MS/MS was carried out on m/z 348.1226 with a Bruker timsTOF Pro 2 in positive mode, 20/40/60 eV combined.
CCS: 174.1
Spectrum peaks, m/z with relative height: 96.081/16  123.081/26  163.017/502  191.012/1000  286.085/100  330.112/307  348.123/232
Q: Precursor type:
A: [M+H]+
Q: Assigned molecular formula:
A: C16H17F4NO3
Q: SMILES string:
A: O=C(O)CC1CCCN(C(=O)c2cc(F)cc(C(F)(F)F)c2)CC1
